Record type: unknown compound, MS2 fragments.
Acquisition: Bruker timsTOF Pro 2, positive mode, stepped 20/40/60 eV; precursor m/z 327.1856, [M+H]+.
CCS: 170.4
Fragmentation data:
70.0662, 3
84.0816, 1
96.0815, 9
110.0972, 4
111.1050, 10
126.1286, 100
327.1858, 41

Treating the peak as [M+H]+ leaves a neutral of 327.1856 - 1.0073 = 326.1783 Da.
Of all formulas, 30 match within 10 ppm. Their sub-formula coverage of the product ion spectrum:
C23H22N2 +0.1 ppm, 98%
C15H23F5N2 +0.6 ppm, 98%
C13H20F2N8 +1.3 ppm, 98%
C15H26N4O2S +2.1 ppm, 98%
Product-ion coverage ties C15H26N4O2S with C23H22N2; formula assigned as C15H26N4O2S (+2.1 ppm, RDBE 5).
Candidate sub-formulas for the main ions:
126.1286 C8H16N+, loss of C7H11N3O2S
111.1050 C7H13N+, loss of C8H14N3O2S
110.0972 C7H12N+, loss of C8H15N3O2S
96.0815 C6H10N+, loss of C9H17N3O2S
Matched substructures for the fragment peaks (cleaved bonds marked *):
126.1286 *C(C)(C)CN1CCCC1
Pretty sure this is N-methyl-N-[2-methyl-1-(pyrrolidin-1-yl)propan-2-yl]-5H,6H,7H-pyrrolo[1,2-a]imidazole-3-sulfonamide, C15H26N4O2S, SMILES CN(C(C)(C)CN1CCCC1)S(=O)(=O)c1cnc2n1CCC2.
